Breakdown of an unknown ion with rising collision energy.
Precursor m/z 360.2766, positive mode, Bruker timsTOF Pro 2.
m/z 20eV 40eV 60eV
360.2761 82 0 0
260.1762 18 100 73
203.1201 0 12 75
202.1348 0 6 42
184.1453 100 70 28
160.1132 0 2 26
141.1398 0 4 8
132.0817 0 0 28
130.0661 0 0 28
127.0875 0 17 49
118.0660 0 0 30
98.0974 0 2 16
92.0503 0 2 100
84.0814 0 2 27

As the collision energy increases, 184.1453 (C9H18N3O+) gives way to 92.0503 (C6H6N+) as the dominant ion.
{"adduct": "[M+H]+", "formula": "C20H33N5O", "smiles": "CC(CN1CCN(C)CC1)NC(=O)N1CCC(Cc2cccnc2)CC1"}
